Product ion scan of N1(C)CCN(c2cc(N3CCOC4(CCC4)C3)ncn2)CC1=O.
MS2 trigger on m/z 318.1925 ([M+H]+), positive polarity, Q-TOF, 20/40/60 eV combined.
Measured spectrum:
163.0982 = 0.09
219.1244 = 0.13
233.1400 = 0.10
234.1359 = 0.15
247.1553 = 0.14
290.1614 = 0.16
318.1930 = 1.00
